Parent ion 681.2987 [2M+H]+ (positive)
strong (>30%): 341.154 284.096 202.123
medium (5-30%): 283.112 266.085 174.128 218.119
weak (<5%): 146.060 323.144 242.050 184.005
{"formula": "C16H24N2O4S", "precursor_ion": "C32H49N4O8S2+", "fragments": "284.096 C13H18NO4S+; 266.085 C13H16NO3S+; 202.123 C13H16NO+", "smiles": "c1cc(C(=O)N2CCC(C)(C)C2)ccc1S(=O)(=O)NC(C)CO", "instrument": "Bruker timsTOF Pro 2", "collision_energy": "60 eV", "ccs": "264.1"}
